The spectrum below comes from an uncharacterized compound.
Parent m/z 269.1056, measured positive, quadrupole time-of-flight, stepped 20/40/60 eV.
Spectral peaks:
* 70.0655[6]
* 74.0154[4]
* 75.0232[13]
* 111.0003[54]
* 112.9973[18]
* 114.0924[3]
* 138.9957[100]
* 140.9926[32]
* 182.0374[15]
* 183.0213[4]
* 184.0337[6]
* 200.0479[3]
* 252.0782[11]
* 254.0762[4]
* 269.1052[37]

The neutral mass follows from [M+H]+ as 269.1056 - 1.0073 = 268.0983 Da.
Tolerance 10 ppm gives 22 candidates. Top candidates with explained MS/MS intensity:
C8H14F2N4O4 0.0 ppm, 65%
C13H17ClN2O2 +1.7 ppm, 78%
C12H17N2O3P +2.4 ppm, 78%
C11H13FN4O3 +4.3 ppm, 78%
C6H14ClFN8O +7.5 ppm, 53%
Spectrum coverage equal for C13H17ClN2O2 and C12H17N2O3P. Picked C13H17ClN2O2, +1.7 ppm, RDBE 6.
Assigned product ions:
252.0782 C13H15ClNO2+, loss of ammonia (H3N)
183.0213 C9H8ClO2+, loss of C4H10N2
182.0374 C9H9ClNO+, loss of morpholine (C4H9NO)
138.9957 C7H4ClO+, loss of C6H14N2O
111.0003 C6H4Cl+, loss of C7H14N2O2
75.0232 C6H3+, loss of C7H15ClN2O2
70.0655 C4H8N+, loss of C9H10ClNO2
Identified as 1-[4-(2-chlorobenzoyl)morpholin-2-yl]ethan-1-amine (C13H17ClN2O2); SMILES: CC(N)C1CN(C(=O)c2ccccc2Cl)CCO1
